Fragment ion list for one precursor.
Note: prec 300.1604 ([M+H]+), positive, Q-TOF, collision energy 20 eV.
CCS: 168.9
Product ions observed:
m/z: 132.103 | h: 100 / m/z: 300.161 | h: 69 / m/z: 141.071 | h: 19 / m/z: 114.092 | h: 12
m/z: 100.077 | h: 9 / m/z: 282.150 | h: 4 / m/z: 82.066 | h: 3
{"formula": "C18H21NO3", "groups": "amide, alcohol, methoxy, benzene ring, pyrrolidine", "smiles": "COC1CC(CO)N(C(=O)Cc2cccc3ccccc23)C1"}
